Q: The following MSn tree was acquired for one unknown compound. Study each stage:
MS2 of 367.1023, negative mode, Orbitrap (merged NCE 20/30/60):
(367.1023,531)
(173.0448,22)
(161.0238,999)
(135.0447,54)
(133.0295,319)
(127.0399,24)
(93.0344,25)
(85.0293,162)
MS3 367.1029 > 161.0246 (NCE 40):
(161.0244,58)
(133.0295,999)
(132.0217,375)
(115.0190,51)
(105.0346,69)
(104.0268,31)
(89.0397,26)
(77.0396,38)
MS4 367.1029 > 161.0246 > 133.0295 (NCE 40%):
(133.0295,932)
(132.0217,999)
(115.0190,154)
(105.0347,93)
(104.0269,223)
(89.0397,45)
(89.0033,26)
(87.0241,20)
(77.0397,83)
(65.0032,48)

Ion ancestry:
C17H19O9- -(C8H14O6)-> C9H5O3- -(CO)-> C8H5O2-
1. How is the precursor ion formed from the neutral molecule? [M-H]-
2. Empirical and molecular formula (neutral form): C17H20O9
3. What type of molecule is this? Organic oxygen compounds > Organooxygen compounds > Alcohols and polyols
4. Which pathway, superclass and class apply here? Shikimates and Phenylpropanoids > Phenylpropanoids (C6-C3) > Cinnamic acids and derivatives
5. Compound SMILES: COC(=O)C1(O)CC(O)C(O)C(OC(=O)C=Cc2ccc(O)c(O)c2)C1
6. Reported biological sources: Sinoadina racemosa, Chimarrhis turbinata and 16 more
